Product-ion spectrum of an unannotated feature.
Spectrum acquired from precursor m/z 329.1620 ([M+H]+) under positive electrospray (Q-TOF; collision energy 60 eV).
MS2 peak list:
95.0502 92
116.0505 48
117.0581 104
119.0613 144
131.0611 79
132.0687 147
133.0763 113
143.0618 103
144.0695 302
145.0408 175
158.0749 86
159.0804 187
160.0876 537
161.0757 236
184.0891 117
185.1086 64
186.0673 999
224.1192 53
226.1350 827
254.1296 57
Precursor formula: C17H21N4O3+
m/z 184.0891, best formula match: C11H10N3+
Loss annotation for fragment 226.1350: C3H5NO3
What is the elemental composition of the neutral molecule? C17H20N4O3
Identify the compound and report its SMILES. COC(=O)NC1(C(=O)Nc2ccc(-c3ncc[nH]3)cc2)CCCC1
